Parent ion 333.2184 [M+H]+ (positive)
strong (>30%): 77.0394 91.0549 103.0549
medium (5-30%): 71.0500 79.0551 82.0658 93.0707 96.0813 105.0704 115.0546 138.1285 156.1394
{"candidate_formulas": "C18H33ClO3 (-2.1 ppm), C19H28N2O3 (+3.4 ppm), C17H25FN6 (-4.1 ppm), C14H26F2N6O (-7.5 ppm), C19H31ClF2 (+8.7 ppm); 19 CHNOPSFCl formulas within 10 ppm", "formula": "C19H28N2O3", "fragments": "103.0549 C8H7+, 91.0549 C7H7+, 77.0394 C6H5+", "smiles": "COCC(NC(=O)N1CCC(C2CCCO2)CC1)c1ccccc1", "name": "N-(2-methoxy-1-phenylethyl)-4-(oxolan-2-yl)piperidine-1-carboxamide", "instrument": "Bruker timsTOF Pro 2", "collision_energy": "60 eV", "ccs": "186.2"}
